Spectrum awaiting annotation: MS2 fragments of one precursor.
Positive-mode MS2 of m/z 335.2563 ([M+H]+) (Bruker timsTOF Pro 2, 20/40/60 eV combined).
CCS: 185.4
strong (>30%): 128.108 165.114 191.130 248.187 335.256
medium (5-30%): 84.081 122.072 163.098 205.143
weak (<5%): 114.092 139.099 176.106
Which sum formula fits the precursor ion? C17H31N6O+. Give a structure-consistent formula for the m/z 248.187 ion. C13H22N5+. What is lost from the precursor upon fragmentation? C4H9NO (morpholine) to 248.187. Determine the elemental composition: C17H30N6O. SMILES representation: C(C)(CN1CCOCC1)N1CCN(c2ccnc(N(C)C)n2)CC1.
